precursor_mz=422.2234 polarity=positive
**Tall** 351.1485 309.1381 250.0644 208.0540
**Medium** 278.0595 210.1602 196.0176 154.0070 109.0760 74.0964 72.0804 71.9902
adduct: [M+H]+
formula: C20H31N5O3S
neutral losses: C4H9N (pyrrolidine) to 351.1485
class: N-arylamides
smiles: CCCCNC(=O)C1CCN(c2nc(NC(C)=O)c(C(=O)N3CCCC3)s2)CC1
name: N-BUTYL-1-[4-ACETAMIDO-5-(PYRROLIDINE-1-CARBONYL)-1,3-THIAZOL-2-YL]PIPERIDINE-4-CARBOXAMIDE
instrument: Orbitrap ID-X, MSn scans merged into one pseudo-MS2
collision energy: merged NCE 15/20/30/40/60
